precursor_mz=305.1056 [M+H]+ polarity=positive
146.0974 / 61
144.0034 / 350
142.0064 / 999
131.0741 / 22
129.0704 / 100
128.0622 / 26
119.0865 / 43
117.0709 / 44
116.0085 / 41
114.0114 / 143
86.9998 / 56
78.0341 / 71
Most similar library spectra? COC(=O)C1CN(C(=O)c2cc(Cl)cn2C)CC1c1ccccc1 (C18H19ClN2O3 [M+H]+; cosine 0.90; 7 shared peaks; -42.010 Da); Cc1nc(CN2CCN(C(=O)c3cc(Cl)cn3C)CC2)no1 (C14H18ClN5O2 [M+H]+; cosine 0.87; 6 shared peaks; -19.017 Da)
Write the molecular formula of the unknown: C16H17ClN2O2
Annotation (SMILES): Cn1cc(Cl)cc1C(=O)N1CCc2ccccc2C1CO
Q: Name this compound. [2-(4-chloro-1-methyl-1H-pyrrole-2-carbonyl)-1,2,3,4-tetrahydroisoquinolin-1-yl]methanol
MS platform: Bruker timsTOF Pro 2
Which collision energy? 40 eV
CCS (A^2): 169.7
